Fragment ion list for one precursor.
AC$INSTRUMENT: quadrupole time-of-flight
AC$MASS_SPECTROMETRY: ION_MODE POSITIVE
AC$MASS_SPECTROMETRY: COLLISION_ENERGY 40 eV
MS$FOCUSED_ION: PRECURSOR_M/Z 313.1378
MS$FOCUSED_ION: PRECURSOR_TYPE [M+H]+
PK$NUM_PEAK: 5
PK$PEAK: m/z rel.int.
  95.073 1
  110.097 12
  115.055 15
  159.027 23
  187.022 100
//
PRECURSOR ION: C18H21N2OS+
FORMULA: C18H20N2OS
SMILES: C1C(NC(=O)c2cscc2-c2ccccc2)CCN1C1CC1
NAME: N-(1-cyclopropylpyrrolidin-3-yl)-4-phenylthiophene-3-carboxamide
